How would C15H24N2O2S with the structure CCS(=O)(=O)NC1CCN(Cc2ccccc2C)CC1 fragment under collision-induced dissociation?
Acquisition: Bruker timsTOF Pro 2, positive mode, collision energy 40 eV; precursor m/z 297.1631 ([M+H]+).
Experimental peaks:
mz,intensity,formula
105.071,999,C8H9+
103.055,63,C8H7+
79.056,62,C6H7+
77.040,60,C6H5+
